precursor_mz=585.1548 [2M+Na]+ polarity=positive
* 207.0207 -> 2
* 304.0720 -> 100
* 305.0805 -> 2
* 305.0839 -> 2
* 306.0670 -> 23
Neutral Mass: 281.0819
Formula: C14H16ClNO3
Rdbe: 7
Smiles: O=C(O)C1CCCN1C(=O)CCc1ccc(Cl)cc1
Instrument: Bruker timsTOF Pro 2
Collision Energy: 20/40/60 eV combined
Ccs: 212.6
